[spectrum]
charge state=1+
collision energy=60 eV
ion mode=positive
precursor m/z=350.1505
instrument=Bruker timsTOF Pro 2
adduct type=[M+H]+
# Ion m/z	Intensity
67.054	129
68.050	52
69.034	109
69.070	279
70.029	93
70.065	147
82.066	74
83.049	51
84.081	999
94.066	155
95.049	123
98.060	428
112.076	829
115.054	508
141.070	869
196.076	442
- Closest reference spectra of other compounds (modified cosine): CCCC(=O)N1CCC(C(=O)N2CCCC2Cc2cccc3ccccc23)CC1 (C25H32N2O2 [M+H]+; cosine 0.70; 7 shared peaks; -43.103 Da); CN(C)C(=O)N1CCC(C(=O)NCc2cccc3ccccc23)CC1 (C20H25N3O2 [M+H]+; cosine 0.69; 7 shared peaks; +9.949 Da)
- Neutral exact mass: 349.1426
- Which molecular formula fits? C20H19N3O3
- Which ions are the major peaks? 196.076 C13H10NO+, 141.070 C11H9+, 112.076 C6H10NO+, 98.060 C5H8NO+, 94.066 C6H8N+, 84.081 C5H10N+, 70.065 C4H8N+, 69.070 C5H9+
- Name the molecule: 5-methyl-5-[3-(3-phenoxyphenyl)-1,2,4-oxadiazol-5-yl]piperidin-2-one
- 2D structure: CC1(c2nc(-c3cccc(Oc4ccccc4)c3)no2)CCC(=O)NC1
